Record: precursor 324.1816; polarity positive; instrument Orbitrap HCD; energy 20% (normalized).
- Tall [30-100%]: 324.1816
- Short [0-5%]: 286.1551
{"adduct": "[M+H]+", "neutral_mass": "323.1746", "formula": "C18H21N5O", "rdbe": "11", "smiles": "Cc1nnc(-c2nnc(NCC3CCCCC3)c3ccccc23)o1", "name": "N-(CYCLOHEXYLMETHYL)-4-(5-METHYL-1,3,4-OXADIAZOL-2-YL)PHTHALAZIN-1-AMINE"}
